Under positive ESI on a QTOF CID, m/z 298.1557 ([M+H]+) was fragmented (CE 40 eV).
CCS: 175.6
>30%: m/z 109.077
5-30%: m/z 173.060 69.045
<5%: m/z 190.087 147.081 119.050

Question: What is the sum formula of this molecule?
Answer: C17H19N3O2
Question: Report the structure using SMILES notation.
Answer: CCc1ccc2occ(C(=O)NC(C)(C)c3ncc[nH]3)c2c1
